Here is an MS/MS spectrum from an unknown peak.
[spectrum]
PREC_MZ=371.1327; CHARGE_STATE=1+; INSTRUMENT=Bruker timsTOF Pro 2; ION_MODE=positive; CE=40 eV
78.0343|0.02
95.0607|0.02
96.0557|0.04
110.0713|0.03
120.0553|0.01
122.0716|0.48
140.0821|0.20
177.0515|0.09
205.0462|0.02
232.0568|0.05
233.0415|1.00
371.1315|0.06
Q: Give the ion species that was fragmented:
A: [M+H]+
Q: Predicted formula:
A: C19H16F2N4O2
Q: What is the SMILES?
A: O=C(NC1CCc2ncnn2C1)c1ccc(Oc2ccc(F)c(F)c2)cc1
